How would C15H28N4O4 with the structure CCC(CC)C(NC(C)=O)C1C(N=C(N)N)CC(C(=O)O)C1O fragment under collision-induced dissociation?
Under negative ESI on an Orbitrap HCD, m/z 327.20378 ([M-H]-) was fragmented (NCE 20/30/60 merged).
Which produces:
41.01406 218
41.99808 233
58.02931 983
83.04969 638
165.12770 488
250.15473 337
285.18097 610
327.20252 999
